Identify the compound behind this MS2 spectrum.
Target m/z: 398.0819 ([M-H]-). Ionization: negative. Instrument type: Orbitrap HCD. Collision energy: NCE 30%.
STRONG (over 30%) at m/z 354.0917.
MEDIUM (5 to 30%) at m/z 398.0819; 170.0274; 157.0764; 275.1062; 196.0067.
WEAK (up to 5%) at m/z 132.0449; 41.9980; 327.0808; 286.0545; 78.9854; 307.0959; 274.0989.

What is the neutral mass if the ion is [M-H]-? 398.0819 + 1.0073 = 399.0892 Da.
5 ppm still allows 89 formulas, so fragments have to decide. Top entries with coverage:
C11H19ClFN7O4S 0.0 ppm, 100%
C10H19FN7O5PS +0.4 ppm, 100%
C19H17N3O5S +0.7 ppm, 100%
C17H19F2N3O2S2 +1.3 ppm, 100%
C16H18FN3O6S -2.2 ppm, 100%
Rather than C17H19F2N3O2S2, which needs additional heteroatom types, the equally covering C19H17N3O5S is selected (+0.7 ppm, RDBE 13).
Fragment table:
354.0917 C18H16N3O3S-, loss of carbon dioxide (CO2)
286.0545 C15H12NO3S-, loss of C4H4N2O2
196.0067 C8H6NO3S-, loss of C11H10N2O2
170.0274 C7H8NO2S-, loss of C12H8N2O3
157.0764 C10H9N2-, loss of C9H7NO5S
132.0449 C8H6NO-, loss of C11H10N2O4S
78.9854 CH3O2S-, loss of C18H13N3O3
41.9980 CNO-, loss of C18H16N2O4S; cyanate
The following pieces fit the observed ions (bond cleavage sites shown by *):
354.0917 *c1cc(NC(=O)c2ccc(Cn3cccn3)cc2)cc(S(C)(=O)=O)c1
286.0545 *Cc1ccc(C(=O)Nc2cc(*)cc(S(C)(=O)=O)c2)cc1
170.0274 *Nc1cc(*)cc(S(C)(=O)=O)c1
157.0764 *c1ccc(Cn2cccn2)cc1
Record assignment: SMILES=CS(=O)(=O)c1cc(NC(=O)c2ccc(Cn3cccn3)cc2)cc(C(=O)O)c1; formula=C19H17N3O5S
